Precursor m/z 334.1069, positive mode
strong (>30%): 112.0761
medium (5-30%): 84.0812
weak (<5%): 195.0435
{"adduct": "[M+H]+", "formula": "C15H16ClN5O2", "precursor_ion": "C15H17ClN5O2+", "diagnostic_ions": "84.0812 = tetrahydropyridinium (piperidine type)", "smiles": "[nH]1nc(-c2ccc(Cl)cc2)nc1NC(=O)C1CCCC(=O)N1C", "name": "N-[3-(4-chlorophenyl)-1H-1,2,4-triazol-5-yl]-1-methyl-6-oxopiperidine-2-carboxamide", "instrument": "Bruker timsTOF Pro 2", "collision_energy": "20/40/60 eV combined", "ccs": "185.7"}
